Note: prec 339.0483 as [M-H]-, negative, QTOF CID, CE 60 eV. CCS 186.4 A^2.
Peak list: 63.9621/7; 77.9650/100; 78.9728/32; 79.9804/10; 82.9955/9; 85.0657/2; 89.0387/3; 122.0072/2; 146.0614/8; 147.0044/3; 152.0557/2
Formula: C14H16N2O4S2
Smiles: Cc1oc(S(N)(=O)=O)cc1C(=O)N(Cc1cccs1)C1CC1
Name: N-cyclopropyl-2-methyl-5-sulfamoyl-N-[(thiophen-2-yl)methyl]furan-3-carboxamide
